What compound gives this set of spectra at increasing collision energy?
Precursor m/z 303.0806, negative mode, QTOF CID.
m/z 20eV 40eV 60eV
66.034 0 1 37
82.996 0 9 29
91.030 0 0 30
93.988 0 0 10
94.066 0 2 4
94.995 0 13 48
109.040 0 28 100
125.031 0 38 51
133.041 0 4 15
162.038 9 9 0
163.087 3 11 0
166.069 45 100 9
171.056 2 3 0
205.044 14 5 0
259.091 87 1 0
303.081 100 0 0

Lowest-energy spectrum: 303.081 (C15H15N2O3S-) on top. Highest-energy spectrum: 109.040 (C5H5N2O-) on top.
Fragmented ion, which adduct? [M-H]-
Which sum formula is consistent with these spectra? C15H16N2O3S
Elucidated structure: O=C(O)C1CCN(C(=O)c2cccn2Cc2cccs2)C1
